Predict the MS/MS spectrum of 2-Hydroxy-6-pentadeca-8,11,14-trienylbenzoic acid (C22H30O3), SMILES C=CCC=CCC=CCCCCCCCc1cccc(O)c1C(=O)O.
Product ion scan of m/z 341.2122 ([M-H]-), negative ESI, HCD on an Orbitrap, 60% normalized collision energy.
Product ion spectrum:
mz;Rel. Int.;label
119.0500;100;C8H7O-
106.0421;44;C7H6O-
133.0656;31;C9H9O-
121.0293;23;C7H5O2-
92.0265;9;C6H4O-
107.0499;8;C7H7O-
161.0969;5;C11H13O-
175.1123;5;C12H15O-
147.0814;3;C10H11O-
108.0212;2;C6H4O2-
